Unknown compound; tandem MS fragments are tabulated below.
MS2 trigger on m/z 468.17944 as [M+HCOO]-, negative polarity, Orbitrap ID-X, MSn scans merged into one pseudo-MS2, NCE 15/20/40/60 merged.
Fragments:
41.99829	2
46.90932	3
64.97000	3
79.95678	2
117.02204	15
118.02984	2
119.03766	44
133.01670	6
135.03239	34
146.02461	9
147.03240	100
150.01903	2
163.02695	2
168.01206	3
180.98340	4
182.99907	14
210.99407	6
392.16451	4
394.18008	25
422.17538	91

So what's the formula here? C20H29N3O5S. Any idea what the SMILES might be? CCCN(CCC)C(=O)C1CCN(S(=O)(=O)c2ccc3c(c2)NC(=O)CO3)CC1.
